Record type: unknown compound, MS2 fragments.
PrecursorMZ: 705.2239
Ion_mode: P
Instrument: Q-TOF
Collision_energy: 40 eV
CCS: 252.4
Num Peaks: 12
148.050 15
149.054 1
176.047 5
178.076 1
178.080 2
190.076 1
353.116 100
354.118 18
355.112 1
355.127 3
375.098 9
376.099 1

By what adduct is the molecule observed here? [2M+H]+. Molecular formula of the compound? C17H13FN6O2. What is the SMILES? c1cc(-n2cccn2)c(F)cc1NC(=O)Cn1nc2ccccn2c1=O.
